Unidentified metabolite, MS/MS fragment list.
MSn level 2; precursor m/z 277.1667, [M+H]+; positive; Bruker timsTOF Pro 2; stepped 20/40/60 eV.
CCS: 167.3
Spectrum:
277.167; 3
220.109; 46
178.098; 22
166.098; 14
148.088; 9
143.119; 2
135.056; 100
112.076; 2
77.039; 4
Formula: C14H20N4O2
Structural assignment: C(CC(=O)NC1CC1)N(C)C(=O)c1n[nH]c2c1CCC2
